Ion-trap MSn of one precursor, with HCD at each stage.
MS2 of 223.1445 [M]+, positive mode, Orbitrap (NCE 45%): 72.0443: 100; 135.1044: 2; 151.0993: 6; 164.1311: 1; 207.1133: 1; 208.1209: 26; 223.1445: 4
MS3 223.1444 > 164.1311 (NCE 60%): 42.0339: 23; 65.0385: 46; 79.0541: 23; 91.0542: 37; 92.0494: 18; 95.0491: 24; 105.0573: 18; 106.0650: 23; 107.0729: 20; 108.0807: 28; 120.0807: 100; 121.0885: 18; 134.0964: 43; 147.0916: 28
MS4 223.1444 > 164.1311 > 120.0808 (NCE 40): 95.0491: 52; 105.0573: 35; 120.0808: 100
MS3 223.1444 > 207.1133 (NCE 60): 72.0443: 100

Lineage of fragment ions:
C12H19N2O2+ -(C2H3O2)-> C10H16N2+ -(C2H6N)-> C8H10N+
C12H19N2O2+ -(CH4)-> C11H15N2O2+
1. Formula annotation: C12H19N2O2+
2. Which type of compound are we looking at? Benzenoids > Benzene and substituted derivatives > Phenoxy compounds
3. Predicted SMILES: CN(C)C(=O)Oc1cccc([N+](C)(C)C)c1
4. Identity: Neostigmine
